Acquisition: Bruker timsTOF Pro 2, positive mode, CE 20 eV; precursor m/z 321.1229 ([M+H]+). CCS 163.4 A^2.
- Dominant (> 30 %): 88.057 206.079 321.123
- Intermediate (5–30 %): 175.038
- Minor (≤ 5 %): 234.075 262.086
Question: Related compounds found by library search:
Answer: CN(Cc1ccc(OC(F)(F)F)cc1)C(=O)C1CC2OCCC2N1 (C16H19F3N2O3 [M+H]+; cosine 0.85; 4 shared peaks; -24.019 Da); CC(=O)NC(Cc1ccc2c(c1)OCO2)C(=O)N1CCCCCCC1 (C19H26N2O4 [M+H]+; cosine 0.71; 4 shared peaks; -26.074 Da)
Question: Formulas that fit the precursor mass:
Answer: C11H18ClFN6O2 (-2.4 ppm), C14H16F4N2O2 (+2.6 ppm), C12H21N2O6P (+5.9 ppm), C10H21N6O2PS (-8.8 ppm); 59 CHNOPSFCl formulas within 10 ppm
Question: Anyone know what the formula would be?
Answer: C14H16F4N2O2
Question: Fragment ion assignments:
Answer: 262.086 C12H12F4NO+, 206.079 C9H11F3NO+, 88.057 C4H7FN+
Question: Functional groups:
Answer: amide; secondary amine; benzene ring; pyrrolidine; trifluoromethyl
Question: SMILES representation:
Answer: N1CC(F)CC1C(=O)N(C)Cc1ccccc1OC(F)(F)F
